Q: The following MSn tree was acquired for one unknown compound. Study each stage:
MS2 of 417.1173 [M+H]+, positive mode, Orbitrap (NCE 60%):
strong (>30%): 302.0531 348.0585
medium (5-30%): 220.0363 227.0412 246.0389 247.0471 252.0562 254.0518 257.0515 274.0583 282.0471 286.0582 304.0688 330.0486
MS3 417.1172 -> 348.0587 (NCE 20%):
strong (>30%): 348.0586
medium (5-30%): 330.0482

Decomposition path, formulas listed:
C20H16F3N4O3+ -(C4H7N)-> C16H9F3N3O3+
1. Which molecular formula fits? C20H15F3N4O3
2. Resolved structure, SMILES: NC1C2CN(c3nc4c(cc3F)c(=O)c(C(=O)O)cn4-c3ccc(F)cc3F)CC12
3. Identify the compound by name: Trovafloxacin
